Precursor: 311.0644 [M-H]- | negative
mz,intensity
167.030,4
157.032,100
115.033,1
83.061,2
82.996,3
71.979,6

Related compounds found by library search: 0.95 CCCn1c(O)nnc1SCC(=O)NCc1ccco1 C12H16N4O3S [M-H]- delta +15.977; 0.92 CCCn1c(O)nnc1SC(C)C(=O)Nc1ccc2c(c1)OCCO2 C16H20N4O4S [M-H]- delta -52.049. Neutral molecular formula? C12H16N4O2S2. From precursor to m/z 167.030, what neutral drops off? C5H8N2OS. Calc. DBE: 7. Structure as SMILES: c1csc(CNC(=O)CSc2nnc(O)n2CCC)c1. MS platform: Bruker timsTOF Pro 2. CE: 40 eV. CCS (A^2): 173.7.
